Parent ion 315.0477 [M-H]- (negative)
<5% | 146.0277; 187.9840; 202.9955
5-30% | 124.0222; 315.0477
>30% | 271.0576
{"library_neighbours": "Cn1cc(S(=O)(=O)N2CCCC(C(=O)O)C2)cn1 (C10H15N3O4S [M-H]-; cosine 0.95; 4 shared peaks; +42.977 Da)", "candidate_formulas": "C12H16N2O4S2 (-0.5 ppm), C11H18ClFO5S (+0.7 ppm), C18H6F2N4 (-3.4 ppm), C9H17FN2O5S2 (-4.2 ppm); 82 CHNOPSFCl formulas within 10 ppm", "formula": "C12H16N2O4S2", "precursor_ion": "C12H15N2O4S2-", "fragments": "271.0576 C11H15N2O2S2-, 202.9955 C6H7N2O2S2-, 187.9840 C6H6NO2S2-, 146.0277 C5H8NO2S-, 124.0222 C6H6NS-", "neutral_losses": "CO2 (carbon dioxide) to 271.0576", "smiles": "O=C(O)C1CCCN(S(=O)(=O)c2cnc(C3CC3)s2)C1", "name": "1-[(2-cyclopropyl-1,3-thiazol-5-yl)sulfonyl]piperidine-3-carboxylic acid", "instrument": "Bruker timsTOF Pro 2", "collision_energy": "stepped 20/40/60 eV", "ccs": "186.1"}
